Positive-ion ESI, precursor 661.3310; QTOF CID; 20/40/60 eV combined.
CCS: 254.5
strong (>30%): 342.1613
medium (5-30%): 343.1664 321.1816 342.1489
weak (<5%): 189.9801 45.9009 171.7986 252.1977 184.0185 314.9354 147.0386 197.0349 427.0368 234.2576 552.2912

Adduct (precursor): [2M+Na]+. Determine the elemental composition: C17H25N3OS. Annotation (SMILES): C=CCN1CCC(NC(=O)N(Cc2cccs2)C2CC2)CC1.
